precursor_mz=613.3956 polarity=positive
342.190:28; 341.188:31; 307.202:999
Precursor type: [2M+H]+
Enter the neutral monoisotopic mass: 306.1943
Anyone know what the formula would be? C17H26N2O3
Annotate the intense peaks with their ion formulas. 307.202 C17H27N2O3+
Instrument: Bruker timsTOF Pro 2
Which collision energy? 20 eV
Collision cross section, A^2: 254.4
